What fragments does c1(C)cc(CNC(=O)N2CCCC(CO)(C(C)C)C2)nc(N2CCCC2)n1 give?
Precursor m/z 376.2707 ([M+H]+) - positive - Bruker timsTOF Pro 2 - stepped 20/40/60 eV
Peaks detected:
mass, Rel. Int.
219.1252, 1000
376.2713, 329
158.1544, 186
176.1188, 147
177.0777, 31
CCS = 194.7
